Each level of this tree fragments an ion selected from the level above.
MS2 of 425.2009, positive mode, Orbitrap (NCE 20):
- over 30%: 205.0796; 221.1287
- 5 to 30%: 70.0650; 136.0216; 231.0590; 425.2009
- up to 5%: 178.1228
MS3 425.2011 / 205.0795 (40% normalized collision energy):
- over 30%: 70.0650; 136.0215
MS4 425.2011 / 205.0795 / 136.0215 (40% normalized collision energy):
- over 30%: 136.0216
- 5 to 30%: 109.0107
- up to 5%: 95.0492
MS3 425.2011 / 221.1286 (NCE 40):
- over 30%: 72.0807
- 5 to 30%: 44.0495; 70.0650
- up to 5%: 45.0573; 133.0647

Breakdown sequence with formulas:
C23H29N4O2S+, minus C12H16N2O2 gives C11H13N2S+, minus C4H7N gives C7H6NS+
C23H29N4O2S+, minus C11H12N2S gives C12H17N2O2+
{"adduct": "[M+H]+", "formula": "C23H28N4O2S", "smiles": "CN(C)CCOc1cccc(CNC(=O)N2CCCC2c2nc3ccccc3s2)c1"}
